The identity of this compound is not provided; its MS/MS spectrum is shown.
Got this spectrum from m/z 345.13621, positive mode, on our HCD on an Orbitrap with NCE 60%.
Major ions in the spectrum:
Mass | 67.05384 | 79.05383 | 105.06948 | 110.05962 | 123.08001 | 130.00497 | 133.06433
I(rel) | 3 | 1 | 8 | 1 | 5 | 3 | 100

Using [M+H]+, the arithmetic 345.13621 - 1.0073 gives 344.1289 Da for M.
Taking C19H21ClN2O2 from the 32 candidates at 5 ppm (-0.6 ppm error, RDBE 10).
Peak-by-peak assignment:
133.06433 C9H9O+, loss of C10H13ClN2O
105.06948 C8H9+, loss of C11H13ClN2O2
Which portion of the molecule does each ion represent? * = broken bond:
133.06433 *C(=O)c1ccc(C)c(C)c1
105.06948 *c1ccc(C)c(C)c1
Final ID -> Cc1ccc(C(=O)N2CCC(Oc3ncccc3Cl)CC2)cc1C | C19H21ClN2O2
